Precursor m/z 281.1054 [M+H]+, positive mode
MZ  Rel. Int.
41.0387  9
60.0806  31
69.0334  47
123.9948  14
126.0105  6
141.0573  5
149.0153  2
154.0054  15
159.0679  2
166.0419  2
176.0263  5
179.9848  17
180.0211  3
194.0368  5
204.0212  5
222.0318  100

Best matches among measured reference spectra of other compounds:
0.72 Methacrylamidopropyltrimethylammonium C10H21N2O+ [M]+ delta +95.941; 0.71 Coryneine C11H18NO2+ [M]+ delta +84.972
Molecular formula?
C14H17ClN2O2
Annotated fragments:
222.0318 C11H9ClNO2+, 69.0334 C4H5O+, 60.0806 C3H10N+
SMILES:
CC(C)NC(=O)c1ccc(Cl)cc1NC(=O)C1CC1
Instrument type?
Orbitrap ID-X, MSn scans merged into one pseudo-MS2
Collision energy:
merged NCE 15/20/40/60
